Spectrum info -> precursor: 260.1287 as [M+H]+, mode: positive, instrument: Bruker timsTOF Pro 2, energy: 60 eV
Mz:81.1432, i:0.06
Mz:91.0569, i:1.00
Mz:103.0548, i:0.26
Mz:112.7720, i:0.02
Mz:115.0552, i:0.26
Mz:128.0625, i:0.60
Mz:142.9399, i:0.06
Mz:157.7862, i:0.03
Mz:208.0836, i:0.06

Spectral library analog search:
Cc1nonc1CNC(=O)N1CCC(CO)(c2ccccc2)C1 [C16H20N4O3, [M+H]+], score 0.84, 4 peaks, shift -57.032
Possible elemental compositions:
C15H17NO3 (+2.2 ppm), C10H18ClN5O (+5.5 ppm), C10H17F4NO2 (+7.3 ppm); 13 CHNOPSFCl formulas within 10 ppm
Formula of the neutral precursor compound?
C15H17NO3
What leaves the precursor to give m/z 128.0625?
C5H10NO3
IHD?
8
Functional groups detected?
carboxylic acid, amide, benzene ring
Proposed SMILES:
O=C(O)C1CC1C(=O)NC1CC(c2ccccc2)C1
